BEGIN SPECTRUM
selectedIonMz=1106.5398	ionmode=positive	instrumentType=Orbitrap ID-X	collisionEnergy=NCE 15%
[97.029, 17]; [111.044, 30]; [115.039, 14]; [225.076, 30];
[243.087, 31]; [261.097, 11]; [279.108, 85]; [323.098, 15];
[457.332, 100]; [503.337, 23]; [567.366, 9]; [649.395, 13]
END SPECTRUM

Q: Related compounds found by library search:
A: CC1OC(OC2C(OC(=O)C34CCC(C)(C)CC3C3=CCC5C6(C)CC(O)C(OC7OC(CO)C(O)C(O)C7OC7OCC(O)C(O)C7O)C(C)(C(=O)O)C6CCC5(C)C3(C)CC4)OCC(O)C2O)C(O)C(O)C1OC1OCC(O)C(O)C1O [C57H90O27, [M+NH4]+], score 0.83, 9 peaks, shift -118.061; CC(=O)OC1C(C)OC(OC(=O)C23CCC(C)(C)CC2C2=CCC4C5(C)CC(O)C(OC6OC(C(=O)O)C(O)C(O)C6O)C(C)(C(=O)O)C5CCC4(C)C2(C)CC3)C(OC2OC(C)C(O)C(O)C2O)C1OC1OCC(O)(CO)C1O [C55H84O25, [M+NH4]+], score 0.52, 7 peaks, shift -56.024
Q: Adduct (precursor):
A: [M+NH4]+
Q: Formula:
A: C52H80O24
Q: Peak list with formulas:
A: 279.108 C11H19O8+; 243.087 C11H15O6+; 97.029 C5H5O2+
Q: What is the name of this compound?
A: 3-GluA-28-Xyl(1-4)Rha(1-2)Ara Medicagenic acid (NMR)
Q: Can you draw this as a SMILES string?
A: C12CCC3(C)C(CC=C4C5CC(C)(C)CCC5(C(=O)OC5OCC(O)C(O)C5OC5OC(C)C(OC6OCC(O)C(O)C6O)C(O)C5O)CCC43C)C1(C)CC(O)C(OC1OC(C(=O)O)C(O)C(O)C1O)C2(C)C(=O)O
Q: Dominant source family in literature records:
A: Fabaceae
